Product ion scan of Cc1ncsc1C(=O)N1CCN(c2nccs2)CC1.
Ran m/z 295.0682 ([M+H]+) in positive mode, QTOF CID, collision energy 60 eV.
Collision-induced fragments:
**> 30 %** 126.002 [C5H4NOS+]	98.007 [C4H4NS+]	70.995
**5–30 %** 127.997
Collision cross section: 165.6
